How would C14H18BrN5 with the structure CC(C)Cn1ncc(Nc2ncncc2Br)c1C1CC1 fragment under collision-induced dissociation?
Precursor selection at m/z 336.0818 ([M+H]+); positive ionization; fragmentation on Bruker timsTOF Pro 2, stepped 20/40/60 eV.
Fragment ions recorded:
over 30%: 336.0821. 5 to 30%: 146.0725 / 158.0711 / 173.0832 / 173.9668 / 200.0933 / 280.0199. up to 5%: 157.9481 / 186.0779 / 242.1398 / 256.1559.
Ion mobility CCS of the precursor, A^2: 173.2
